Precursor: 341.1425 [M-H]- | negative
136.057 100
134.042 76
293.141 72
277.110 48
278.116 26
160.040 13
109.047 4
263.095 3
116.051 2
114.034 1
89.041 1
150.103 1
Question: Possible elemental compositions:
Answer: C18H19FN4O2 (+1.7 ppm), C18H27FOS2 (+3.0 ppm), C12H21F3N4O4 (-5.0 ppm), C19H28Cl2O (-5.7 ppm); 55 CHNOPSFCl formulas within 10 ppm
Question: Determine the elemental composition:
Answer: C18H19FN4O2
Question: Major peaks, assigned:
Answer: 293.141 C17H17N4O-, 277.110 C16H13N4O-, 160.040 C9H6NO2-, 136.057 C8H7FN-, 134.042 C8H5FN-, 109.047 C7H6F-
Question: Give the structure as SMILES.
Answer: c12c(F)cccc1CCN2C(=O)C(=O)Nc1cnc(C(C)(C)C)nc1
Question: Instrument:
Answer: Bruker timsTOF Pro 2
Question: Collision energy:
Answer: 40 eV
Question: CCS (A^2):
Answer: 191.2
